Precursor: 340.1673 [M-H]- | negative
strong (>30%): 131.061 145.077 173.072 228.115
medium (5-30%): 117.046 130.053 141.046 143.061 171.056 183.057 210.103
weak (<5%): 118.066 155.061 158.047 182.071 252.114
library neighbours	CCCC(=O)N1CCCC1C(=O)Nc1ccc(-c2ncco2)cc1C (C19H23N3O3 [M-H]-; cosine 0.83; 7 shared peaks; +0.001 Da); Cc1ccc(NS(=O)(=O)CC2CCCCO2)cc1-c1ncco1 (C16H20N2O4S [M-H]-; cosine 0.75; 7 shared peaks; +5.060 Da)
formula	C19H23N3O3
fragments	228.115 C13H14N3O-; 210.103 C13H12N3-; 173.072 C10H9N2O-; 171.056 C10H7N2O-; 145.077 C9H9N2-; 143.061 C9H7N2-; 131.061 C8H7N2-; 130.053 C8H6N2-
groups	amide, benzene ring, pyrrolidine
smiles	CCCC(=O)N1CCCC1C(=O)Nc1cccc(-c2ncco2)c1C
instrument	Bruker timsTOF Pro 2
collision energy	60 eV
ccs	187.2
